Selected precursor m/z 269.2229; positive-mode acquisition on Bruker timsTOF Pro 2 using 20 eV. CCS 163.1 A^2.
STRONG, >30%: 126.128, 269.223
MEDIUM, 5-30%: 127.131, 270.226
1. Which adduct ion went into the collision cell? [M+H]+
2. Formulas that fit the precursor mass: C15H28N2O2 (+2.0 ppm), C8H25FN8O (+7.8 ppm)
3. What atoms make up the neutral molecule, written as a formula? C15H28N2O2
4. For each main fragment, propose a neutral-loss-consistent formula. 126.128 C8H16N+
5. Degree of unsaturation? 3
6. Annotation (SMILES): COCC1CCN(C(=O)C2CCCCN2C(C)C)C1
